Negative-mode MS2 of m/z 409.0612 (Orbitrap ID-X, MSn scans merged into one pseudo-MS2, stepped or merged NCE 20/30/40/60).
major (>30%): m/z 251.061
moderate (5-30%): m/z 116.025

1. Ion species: [M-H]-
2. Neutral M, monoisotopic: 410.0683
3. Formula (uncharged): C17H16F2N4O2S2
4. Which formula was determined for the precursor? C17H15F2N4O2S2-
5. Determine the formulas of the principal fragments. 251.061 C10H11N4O2S-; 116.025 C6H2N3-
6. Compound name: 1-[(3-{[(3,5-DIFLUOROPHENYL)METHYL]SULFANYL}-[1,2,4]TRIAZOLO[4,3-A]PYRIDIN-8-YL)SULFONYL]PYRROLIDINE
7. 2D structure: O=S(=O)(c1cccn2c(SCc3cc(F)cc(F)c3)nnc12)N1CCCC1
